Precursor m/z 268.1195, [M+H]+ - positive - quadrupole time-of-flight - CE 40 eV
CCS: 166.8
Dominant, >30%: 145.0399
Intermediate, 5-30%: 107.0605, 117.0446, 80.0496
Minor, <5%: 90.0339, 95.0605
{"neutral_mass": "267.1120", "precursor_ion": "C14H14N5O+", "fragments": "145.0399 C8H5N2O+, 117.0446 C7H5N2+, 107.0605 C6H7N2+", "formula": "C14H13N5O", "rdbe": "11", "groups": "amide, pyridine, imidazole, pyrazole", "smiles": "O=C(c1cnn2ccccc12)N1CCc2nc[nH]c2C1"}
